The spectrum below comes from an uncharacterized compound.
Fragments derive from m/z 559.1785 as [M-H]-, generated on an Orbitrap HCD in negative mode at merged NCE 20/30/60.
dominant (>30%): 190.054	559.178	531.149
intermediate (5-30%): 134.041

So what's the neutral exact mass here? 560.1871
Composition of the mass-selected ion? C30H25F2N4O5-
Annotate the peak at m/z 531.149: C28H21F2N4O5-
What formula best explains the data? C30H26F2N4O5
Detected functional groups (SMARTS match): amide; methoxy; benzene ring; pyridine; pyrazole; aryl fluoride
What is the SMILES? CCOc1cn(-c2ccc(F)cc2C)nc1C(=O)Nc1ccc(Oc2ccnc3cc(OC)c(OC)cc23)c(F)c1
